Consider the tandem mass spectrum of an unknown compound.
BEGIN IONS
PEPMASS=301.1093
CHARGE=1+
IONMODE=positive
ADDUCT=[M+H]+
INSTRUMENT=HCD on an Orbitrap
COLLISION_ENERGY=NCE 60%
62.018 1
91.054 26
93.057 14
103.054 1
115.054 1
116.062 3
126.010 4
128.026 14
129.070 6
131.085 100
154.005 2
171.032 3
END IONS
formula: C17H17ClN2O
smiles: O=C(Nc1ccc(Cl)cc1)NC1CCCc2ccccc21
